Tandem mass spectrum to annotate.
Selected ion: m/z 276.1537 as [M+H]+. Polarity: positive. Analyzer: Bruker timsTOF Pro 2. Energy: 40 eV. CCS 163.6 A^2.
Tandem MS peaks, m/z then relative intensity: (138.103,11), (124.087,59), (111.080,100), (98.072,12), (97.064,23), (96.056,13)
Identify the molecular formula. C15H21N3S
Identify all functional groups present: thioether, benzene ring
What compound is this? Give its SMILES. CCCn1c(C)nnc1CSc1cc(C)ccc1C
